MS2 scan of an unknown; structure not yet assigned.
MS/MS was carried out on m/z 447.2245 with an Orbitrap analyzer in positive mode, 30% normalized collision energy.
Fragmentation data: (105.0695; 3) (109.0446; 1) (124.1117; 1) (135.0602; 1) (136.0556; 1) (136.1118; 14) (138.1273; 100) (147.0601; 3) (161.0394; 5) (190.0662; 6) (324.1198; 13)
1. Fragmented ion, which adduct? [M+H-H2O]+
2. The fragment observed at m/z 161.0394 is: C10H6FO+
3. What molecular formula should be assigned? C28H30F2N2O2
4. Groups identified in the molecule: ketone; tertiary amine; benzene ring; aryl fluoride
5. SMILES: CC1(C)C=C(CN2CC(=Cc3ccc(F)cc3)C(=O)C(=Cc3ccc(F)cc3)C2)C(C)(C)N1O
